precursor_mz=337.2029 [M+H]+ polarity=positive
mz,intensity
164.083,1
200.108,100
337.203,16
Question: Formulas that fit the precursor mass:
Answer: C17H33FOS2 (-0.2 ppm), C20H24N4O (+1.8 ppm), C15H30FN2O3P (-6.5 ppm), C14H29ClN4O3 (+8.3 ppm), C20H29FOS (+9.8 ppm); 26 CHNOPSFCl formulas within 10 ppm
Question: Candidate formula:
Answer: C20H24N4O
Question: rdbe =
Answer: 11
Question: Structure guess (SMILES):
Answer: CC(C)Cn1ccc2c(C(=O)N3CCCC3c3ccn[nH]3)cccc21
Question: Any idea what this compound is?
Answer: 1-(2-methylpropyl)-4-[2-(1H-pyrazol-5-yl)pyrrolidine-1-carbonyl]-1H-indole
Question: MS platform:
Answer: Bruker timsTOF Pro 2
Question: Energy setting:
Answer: 20 eV
Question: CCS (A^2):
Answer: 184.6
